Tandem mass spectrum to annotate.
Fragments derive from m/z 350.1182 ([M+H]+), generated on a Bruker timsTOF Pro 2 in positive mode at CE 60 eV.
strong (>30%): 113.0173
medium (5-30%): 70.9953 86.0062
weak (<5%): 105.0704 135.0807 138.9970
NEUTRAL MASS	349.1096
FRAGMENTS	138.9970 C5H3N2OS+; 113.0173 C4H5N2S+; 86.0062 C3H4NS+
FORMULA	C16H19N3O4S
NAME	methyl 2-[2-({[2-(4-methoxyphenyl)ethyl]carbamoyl}amino)-1,3-thiazol-4-yl]acetate
SMILES	COC(=O)Cc1csc(NC(=O)NCCc2ccc(OC)cc2)n1
